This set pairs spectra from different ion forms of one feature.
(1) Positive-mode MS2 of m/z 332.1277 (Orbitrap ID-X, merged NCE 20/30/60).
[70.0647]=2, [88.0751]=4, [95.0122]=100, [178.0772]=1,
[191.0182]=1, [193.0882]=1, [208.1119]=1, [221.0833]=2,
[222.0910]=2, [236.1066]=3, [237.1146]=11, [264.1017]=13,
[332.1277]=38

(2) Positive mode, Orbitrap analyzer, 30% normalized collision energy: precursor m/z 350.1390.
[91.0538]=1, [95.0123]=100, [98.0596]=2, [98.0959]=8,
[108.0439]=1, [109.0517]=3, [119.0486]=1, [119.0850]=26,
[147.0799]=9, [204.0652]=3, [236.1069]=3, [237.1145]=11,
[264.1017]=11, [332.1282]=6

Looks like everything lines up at 349.1310 from 332.1277 as [M+H-H2O]+; 349.1317 from 350.1390 as [M+H]+ neutral.
{"formula": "C21H19NO4", "fragments": "from the [M+H-H2O]+ precursor, 264.1017 C17H14NO2+; 237.1146 C16H15NO+; 95.0122 C5H3O2+", "smiles": "Cc1ccc(C(=O)C(C)Oc2cccc(NC(=O)c3ccco3)c2)cc1"}
